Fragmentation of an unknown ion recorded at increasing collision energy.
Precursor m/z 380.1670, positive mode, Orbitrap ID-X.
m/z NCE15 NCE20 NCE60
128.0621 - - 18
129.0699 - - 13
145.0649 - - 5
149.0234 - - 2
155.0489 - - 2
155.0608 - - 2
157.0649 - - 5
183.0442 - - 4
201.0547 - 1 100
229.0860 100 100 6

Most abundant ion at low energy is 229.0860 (C14H13O3+); at high energy it is 201.0547 (C12H9O3+).
adduct	[M+H]+
formula	C20H23F2NO4
smiles	CCOC(=O)c1ccc(-c2ccc(CN3CCC(O)(C(F)F)CC3)o2)cc1
